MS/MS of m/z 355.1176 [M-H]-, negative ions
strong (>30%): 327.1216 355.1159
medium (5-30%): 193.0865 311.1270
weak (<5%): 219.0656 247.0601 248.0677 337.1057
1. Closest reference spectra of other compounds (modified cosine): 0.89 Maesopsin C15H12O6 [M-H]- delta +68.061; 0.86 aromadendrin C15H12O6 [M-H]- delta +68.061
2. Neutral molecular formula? C20H20O6
3. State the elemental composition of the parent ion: C20H19O6-
4. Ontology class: Phenylpropanoids and polyketides > Flavonoids > Flavans
5. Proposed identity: (2S,3S)-3,5,7-Trihydroxy-2-(4-hydroxyphenyl)-8-(3-methylbut-2-enyl)-2,3-dihydrochromen-4-one
6. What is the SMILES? CC(C)=CCc1c(O)cc(O)c2c1OC(c1ccc(O)cc1)C(O)C2=O
7. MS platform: Orbitrap ID-X
8. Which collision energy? 20% (normalized)
